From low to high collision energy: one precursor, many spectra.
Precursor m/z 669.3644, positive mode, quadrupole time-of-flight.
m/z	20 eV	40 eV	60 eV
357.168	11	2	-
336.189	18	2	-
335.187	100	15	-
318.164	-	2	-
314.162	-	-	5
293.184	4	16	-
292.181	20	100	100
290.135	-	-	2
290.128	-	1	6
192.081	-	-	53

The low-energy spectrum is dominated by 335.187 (C20H23N4O+), the high-energy spectrum by 292.181 (C19H22N3+).
{"adduct": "[2M+H]+", "formula": "C20H22N4O", "smiles": "N#Cc1ccccc1-c1ccc(CN2CCCN(C(N)=O)CC2)cc1"}
